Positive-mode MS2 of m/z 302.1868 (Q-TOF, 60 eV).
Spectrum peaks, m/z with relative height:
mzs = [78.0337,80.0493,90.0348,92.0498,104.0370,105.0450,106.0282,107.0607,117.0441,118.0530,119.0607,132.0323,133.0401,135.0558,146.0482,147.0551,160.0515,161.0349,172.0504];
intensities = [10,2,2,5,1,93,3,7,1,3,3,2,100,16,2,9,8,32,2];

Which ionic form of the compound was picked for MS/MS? [M+H]+
Provide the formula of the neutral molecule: C17H23N3O2
Report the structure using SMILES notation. CCCN(CC1CC1)C(=O)c1ccc2[nH]c(OCC)nc2c1
